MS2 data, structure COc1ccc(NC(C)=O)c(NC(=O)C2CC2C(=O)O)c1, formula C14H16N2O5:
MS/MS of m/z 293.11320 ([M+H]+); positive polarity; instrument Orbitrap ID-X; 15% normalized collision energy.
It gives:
113.02338=6 (C5H5O3+)
139.08667=5 (C7H11N2O+)
163.08664=45 (C9H11N2O+)
181.09731=14 (C9H13N2O2+)
215.08171=8 (C12H11N2O2+)
233.09225=71 (C12H13N2O3+)
251.10278=100 (C12H15N2O4+)
275.10294=7 (C14H15N2O4+)
293.11291=5 (C14H17N2O5+)
